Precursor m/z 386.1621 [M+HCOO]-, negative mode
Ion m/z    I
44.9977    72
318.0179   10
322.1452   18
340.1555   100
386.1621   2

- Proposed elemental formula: C20H23NO4
- What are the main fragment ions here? 340.1555 C20H22NO4-; 322.1452 C20H20NO3-
- Suggested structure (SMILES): c1cccc2c1CCC(O)(CNC(=O)c1cc(OC)cc(OC)c1)C2
- Instrument: Orbitrap ID-X
- Collision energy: 15% (normalized)
